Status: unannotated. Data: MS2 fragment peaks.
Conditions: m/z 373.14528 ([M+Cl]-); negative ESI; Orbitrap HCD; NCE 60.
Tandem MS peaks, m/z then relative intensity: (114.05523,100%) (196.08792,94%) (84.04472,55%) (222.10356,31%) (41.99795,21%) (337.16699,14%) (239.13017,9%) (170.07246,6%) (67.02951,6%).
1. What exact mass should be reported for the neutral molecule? 338.1754
2. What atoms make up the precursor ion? C16H23ClFN4O3-
3. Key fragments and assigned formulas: 337.16699 C16H22FN4O3-, 239.13017 C14H15N4-, 41.99795 CNO-
4. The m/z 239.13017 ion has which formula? C14H15N4-
5. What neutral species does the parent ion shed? ClH (hydrogen chloride) to 337.16699
6. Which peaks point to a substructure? 41.99795 = cyanate
7. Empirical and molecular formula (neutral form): C16H23FN4O3
8. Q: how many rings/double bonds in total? 7
9. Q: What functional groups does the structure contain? amide, aniline nitrogen, piperazine, pyrimidine, aryl fluoride
10. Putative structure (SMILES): CC(C)c1nc(N2CCN(C(=O)C3CCOC3)CC2)[nH]c(=O)c1F
11. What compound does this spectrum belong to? 5-fluoro-2-[4-(oxolane-3-carbonyl)piperazin-1-yl]-6-(propan-2-yl)-3,4-dihydropyrimidin-4-one
